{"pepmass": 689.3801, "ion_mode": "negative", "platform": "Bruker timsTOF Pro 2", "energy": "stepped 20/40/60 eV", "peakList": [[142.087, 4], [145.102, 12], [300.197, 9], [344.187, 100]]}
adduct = [2M-H]-
neutral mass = 345.1940
formula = C20H27NO4
smiles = O=C(O)c1ccccc1CC1CCN(C(=O)CCC2CCOC2)CC1
name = 2-({1-[3-(oxolan-3-yl)propanoyl]piperidin-4-yl}methyl)benzoic acid
